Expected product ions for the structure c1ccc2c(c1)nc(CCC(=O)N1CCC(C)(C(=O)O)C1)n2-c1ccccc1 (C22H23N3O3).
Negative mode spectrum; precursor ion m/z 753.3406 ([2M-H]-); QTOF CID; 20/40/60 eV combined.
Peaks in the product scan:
• 128.0714 116 = C6H10NO2-
• 221.1089 30 = C15H13N2-
• 247.0877 34 = C16H11N2O-
• 332.1765 41 = C21H22N3O-
• 376.1669 999 = C22H22N3O3-
Ion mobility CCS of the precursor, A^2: 266.9
